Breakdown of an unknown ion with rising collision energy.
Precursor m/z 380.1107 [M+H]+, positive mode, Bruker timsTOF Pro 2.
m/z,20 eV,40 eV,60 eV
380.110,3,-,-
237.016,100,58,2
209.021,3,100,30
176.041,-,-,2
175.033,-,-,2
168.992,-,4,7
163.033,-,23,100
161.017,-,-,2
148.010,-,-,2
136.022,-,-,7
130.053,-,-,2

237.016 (C10H9N2OS2+) rules the low-energy spectrum, and 163.033 (C8H7N2S+) rules the high-energy one.
Formula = C17H21N3O3S2
Smiles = Cc1sc2ncnc(SCC(=O)OCC(=O)NC3CCCC3)c2c1C
